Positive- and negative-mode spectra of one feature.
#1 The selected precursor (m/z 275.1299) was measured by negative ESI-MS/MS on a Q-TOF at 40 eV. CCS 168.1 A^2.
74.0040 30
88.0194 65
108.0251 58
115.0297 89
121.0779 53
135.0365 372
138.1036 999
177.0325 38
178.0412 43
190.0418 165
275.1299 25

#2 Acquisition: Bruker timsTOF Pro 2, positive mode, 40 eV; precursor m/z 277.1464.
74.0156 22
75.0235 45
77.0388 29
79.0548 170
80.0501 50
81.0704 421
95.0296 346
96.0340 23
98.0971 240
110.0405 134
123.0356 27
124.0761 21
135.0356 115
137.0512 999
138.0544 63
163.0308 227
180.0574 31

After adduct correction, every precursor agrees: 276.1372 from 275.1299 as [M-H]-, 276.1391 from 277.1464 as [M+H]+.
{"formula": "C14H17FN4O", "fragments": "from the [M+H]+ precursor, 163.0308 C8H4FN2O+, 137.0512 C7H6FN2+, 98.0971 C6H12N+, 95.0296 C6H4F+, 81.0704 C6H9+", "smiles": "NC1CCC(CNc2nc(-c3ccc(F)cc3)no2)C1"}
